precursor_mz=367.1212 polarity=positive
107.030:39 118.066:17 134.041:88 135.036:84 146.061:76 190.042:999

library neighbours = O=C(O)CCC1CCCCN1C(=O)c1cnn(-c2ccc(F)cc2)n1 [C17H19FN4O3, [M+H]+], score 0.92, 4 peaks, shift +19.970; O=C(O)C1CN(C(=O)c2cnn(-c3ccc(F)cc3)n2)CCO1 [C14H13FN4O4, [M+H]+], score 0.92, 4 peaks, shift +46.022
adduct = [M+H]+
formula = C19H15FN4O3
smiles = COC(=O)c1ccc2c(c1)CCN2C(=O)c1cnn(-c2ccc(F)cc2)n1
instrument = Bruker timsTOF Pro 2
collision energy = 40 eV
ccs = 189.1
